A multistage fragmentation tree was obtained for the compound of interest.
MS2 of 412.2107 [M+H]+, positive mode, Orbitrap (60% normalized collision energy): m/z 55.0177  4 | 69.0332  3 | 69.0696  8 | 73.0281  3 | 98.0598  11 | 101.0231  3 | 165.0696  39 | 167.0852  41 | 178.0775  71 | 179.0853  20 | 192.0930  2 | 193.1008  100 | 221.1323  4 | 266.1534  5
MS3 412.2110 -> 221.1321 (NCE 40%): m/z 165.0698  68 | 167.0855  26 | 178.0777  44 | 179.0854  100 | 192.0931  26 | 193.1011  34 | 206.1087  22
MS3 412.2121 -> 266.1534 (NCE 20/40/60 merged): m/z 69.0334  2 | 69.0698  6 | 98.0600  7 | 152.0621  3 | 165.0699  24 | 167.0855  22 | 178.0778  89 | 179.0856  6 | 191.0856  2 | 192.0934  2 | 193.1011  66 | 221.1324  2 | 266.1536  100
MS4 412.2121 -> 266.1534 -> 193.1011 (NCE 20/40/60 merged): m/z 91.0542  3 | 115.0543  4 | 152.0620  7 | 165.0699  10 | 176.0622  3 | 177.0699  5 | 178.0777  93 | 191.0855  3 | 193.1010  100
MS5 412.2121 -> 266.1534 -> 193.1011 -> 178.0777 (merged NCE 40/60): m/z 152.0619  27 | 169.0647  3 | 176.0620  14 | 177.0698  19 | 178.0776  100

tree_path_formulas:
C24H30NO5+ -(C7H13NO5)-> C17H17+
C24H30NO5+ -(C6H10O4)-> C18H20NO+ -(C3H7NO)-> C15H13+ -(CH3)-> C14H10+
1. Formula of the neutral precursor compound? C24H29NO5
2. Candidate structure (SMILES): CCOC(=O)C(C)CC(Cc1ccc(-c2ccccc2)cc1)NC(=O)CCC(=O)O
3. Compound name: Sacubitril
